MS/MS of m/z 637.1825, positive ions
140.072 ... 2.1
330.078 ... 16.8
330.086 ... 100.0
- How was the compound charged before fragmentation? [2M+Na]+
- Neutral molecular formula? C17H13N3O3
- Please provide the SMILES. c1ccc(-c2nnco2)cc1OCCOc1ccc(C#N)cc1
- Instrument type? Bruker timsTOF Pro 2
- Energy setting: 40 eV
- CCS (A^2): 248.5
